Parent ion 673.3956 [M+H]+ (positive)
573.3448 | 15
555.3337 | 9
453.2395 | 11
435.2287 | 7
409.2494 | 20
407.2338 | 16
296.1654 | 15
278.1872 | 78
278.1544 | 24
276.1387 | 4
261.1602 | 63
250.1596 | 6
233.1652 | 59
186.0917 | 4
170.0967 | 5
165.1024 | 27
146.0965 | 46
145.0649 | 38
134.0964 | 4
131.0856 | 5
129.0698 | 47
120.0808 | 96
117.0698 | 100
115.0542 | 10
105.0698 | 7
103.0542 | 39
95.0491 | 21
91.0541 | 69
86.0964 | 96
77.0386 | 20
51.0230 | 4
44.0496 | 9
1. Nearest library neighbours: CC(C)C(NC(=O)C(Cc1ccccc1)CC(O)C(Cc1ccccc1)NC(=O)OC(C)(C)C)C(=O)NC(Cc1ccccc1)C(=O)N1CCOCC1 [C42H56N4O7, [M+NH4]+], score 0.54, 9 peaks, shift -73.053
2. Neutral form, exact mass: 672.3887
3. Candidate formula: C39H52N4O6
4. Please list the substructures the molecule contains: amide, alcohol, carbamate, benzene ring
5. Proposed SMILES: CC(C)CC(NC(=O)C(Cc1ccccc1)CC(O)C(Cc1ccccc1)NC(=O)OC(C)(C)C)C(=O)NC(Cc1ccccc1)C(N)=O
6. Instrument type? Orbitrap ID-X, MSn scans merged into one pseudo-MS2
7. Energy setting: stepped or merged NCE 15/20/40/60
